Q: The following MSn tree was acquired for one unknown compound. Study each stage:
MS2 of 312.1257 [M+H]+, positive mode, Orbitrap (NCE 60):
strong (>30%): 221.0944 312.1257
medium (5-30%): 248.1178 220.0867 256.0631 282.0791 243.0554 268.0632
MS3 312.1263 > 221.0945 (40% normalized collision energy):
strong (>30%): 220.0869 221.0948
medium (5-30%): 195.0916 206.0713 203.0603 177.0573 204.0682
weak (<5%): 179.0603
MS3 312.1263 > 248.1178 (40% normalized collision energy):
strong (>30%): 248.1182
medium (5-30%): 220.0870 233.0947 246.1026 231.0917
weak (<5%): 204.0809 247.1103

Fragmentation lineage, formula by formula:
C18H19ClN3+ -(C4H8Cl)-> C14H11N3+
C18H19ClN3+ -(C2H5Cl)-> C16H14N3+
Assigned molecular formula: C18H18ClN3
Elucidated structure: CCC1CCc2nc(N)c(C#N)c(-c3ccccc3Cl)c2C1
